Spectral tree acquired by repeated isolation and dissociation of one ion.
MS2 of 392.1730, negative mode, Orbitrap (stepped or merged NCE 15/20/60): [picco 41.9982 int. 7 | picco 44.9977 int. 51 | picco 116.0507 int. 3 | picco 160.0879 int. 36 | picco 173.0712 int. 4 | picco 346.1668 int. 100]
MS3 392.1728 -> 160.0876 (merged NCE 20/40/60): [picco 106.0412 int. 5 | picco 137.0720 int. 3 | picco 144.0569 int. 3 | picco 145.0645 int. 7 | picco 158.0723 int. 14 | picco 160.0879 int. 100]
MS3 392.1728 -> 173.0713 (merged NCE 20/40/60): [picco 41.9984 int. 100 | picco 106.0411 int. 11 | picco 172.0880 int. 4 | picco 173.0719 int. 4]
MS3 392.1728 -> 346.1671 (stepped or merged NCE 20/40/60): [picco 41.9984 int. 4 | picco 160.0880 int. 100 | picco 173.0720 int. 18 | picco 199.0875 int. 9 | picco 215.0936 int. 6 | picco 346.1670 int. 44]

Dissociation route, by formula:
C21H22N5O3- -(C12H12N2O3)-> C9H10N3-
C21H22N5O3- -(C11H13N3O2)-> C10H9N2O-
C21H22N5O3- -(CH2O2)-> C20H20N5O-
adduct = [M+HCOO]-
formula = C20H21N5O
smiles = Cc1cc2ncc(CCCNC(=O)Cn3ccc4ccccc43)cn2n1
